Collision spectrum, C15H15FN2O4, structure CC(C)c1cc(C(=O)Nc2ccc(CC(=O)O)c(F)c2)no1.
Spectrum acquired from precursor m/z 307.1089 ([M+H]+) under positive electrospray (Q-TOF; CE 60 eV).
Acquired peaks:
75.0228 : 6 [C6H3+]
77.0392 : 34
79.0533 : 4
79.0552 : 3
95.0287 : 9 [C6H4F+]
97.0454 : 21 [C6H6F+]
102.0347 : 4
104.0498 : 5 [C7H6N+]
106.0297 : 4
107.0299 : 20 [C7H4F+]
122.0401 : 10 [C7H5FN+]
124.0564 : 100 [C7H7FN+]
126.0357 : 22
138.0562 : 79
149.0500 : 4
150.0348 : 12 [C8H5FNO+]
CCS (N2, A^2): 176.3
